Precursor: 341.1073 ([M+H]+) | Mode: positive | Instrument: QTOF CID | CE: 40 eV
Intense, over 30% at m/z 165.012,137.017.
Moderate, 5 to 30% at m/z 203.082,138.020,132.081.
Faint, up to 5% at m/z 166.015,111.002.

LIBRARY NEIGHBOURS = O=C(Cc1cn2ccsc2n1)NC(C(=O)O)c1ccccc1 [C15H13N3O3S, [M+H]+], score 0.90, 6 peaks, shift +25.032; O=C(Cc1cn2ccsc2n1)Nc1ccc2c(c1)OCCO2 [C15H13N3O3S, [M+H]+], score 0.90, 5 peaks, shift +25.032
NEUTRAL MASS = 340.0994
FORMULA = C17H16N4O2S
RDBE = 12
GROUPS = amide, benzene ring, imidazole, thiazole
SMILES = NC(=O)C1CCN(C(=O)Cc2cn3ccsc3n2)c2ccccc21
